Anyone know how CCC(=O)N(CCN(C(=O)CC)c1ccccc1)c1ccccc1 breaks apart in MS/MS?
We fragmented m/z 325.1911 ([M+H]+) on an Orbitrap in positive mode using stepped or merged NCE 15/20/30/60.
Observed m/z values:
57.0335 86 C3H5O+
120.0809 395 C8H10N+
176.1072 999 C11H14NO+
251.1544 174 C17H19N2+
269.1649 101 C17H21N2O+
325.1912 21 C20H25N2O2+
